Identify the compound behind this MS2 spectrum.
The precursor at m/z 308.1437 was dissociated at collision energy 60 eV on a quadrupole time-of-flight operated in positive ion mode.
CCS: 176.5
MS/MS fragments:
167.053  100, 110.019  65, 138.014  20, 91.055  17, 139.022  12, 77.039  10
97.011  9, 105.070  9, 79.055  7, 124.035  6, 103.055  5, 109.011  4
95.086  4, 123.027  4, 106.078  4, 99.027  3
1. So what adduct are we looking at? [M+H]+
2. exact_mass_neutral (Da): 307.1354
3. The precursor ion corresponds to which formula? C15H22N3O2S+
4. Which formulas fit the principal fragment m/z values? 167.053 C9H11OS+; 139.022 C7H7OS+; 124.035 C7H8S+; 123.027 C7H7S+; 110.019 C6H6S+; 109.011 C6H5S+; 99.027 C5H7S+; 97.011 C5H5S+
5. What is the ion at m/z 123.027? C7H7S+
6. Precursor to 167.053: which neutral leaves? C6H11N3O
7. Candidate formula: C15H21N3O2S
8. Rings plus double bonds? 7
9. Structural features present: amide, thiophene
10. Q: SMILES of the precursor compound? CCCc1cc(C(=O)NC(C)(C)c2noc(C)n2)sc1C
11. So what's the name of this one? 5-methyl-N-[2-(5-methyl-1,2,4-oxadiazol-3-yl)propan-2-yl]-4-propylthiophene-2-carboxamide
